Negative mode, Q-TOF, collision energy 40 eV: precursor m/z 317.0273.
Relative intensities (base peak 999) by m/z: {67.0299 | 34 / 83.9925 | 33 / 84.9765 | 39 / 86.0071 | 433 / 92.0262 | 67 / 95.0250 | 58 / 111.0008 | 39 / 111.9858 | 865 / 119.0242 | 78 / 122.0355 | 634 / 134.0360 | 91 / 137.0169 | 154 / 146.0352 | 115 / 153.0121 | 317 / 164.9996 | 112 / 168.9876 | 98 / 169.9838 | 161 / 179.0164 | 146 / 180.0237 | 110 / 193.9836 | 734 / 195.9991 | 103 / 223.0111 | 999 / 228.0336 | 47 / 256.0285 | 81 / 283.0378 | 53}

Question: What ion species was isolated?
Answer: [M-H]-
Question: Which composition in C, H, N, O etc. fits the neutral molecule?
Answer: C14H11ClN4OS
Question: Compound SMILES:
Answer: O=C(NCc1cnc(-c2ccc(Cl)cc2)s1)c1cc[nH]n1
